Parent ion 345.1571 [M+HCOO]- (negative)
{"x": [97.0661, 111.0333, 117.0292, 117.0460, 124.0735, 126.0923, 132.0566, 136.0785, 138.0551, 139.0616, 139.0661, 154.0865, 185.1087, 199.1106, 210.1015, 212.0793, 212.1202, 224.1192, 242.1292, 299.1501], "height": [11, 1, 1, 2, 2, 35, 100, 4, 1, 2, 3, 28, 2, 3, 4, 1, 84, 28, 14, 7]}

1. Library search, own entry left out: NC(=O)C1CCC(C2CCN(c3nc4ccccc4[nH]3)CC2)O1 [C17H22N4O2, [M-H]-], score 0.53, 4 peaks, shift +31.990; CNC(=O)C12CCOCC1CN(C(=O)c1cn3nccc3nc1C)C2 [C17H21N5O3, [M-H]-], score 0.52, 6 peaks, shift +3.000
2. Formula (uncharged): C16H20N4O2
3. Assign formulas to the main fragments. 212.1202 C13H14N3-, 136.0785 C8H10NO-, 132.0566 C7H6N3-, 126.0923 C7H12NO-, 97.0661 C6H9O-
4. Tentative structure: CNC(=O)C12CCOCC1CN(c1cc(C)ncc1C#N)C2
5. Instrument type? Bruker timsTOF Pro 2
6. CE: 40 eV
7. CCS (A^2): 180.4
